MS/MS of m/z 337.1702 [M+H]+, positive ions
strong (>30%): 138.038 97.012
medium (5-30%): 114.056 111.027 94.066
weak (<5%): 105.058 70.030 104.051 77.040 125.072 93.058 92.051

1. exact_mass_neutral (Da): 336.1620
2. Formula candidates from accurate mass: C14H18F2N8 (+2.0 ppm), C21H21FN2O (-2.6 ppm), C16H24N4O2S (+2.8 ppm), C13H23ClF2N6 (-3.4 ppm); 42 CHNOPSFCl formulas within 10 ppm
3. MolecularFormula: C16H24N4O2S
4. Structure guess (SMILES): c1(CN2CCN(C(=O)N3CCOCC3)CC2)nc2c(s1)CCC2
5. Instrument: Bruker timsTOF Pro 2
6. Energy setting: 60 eV
7. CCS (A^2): 180.3
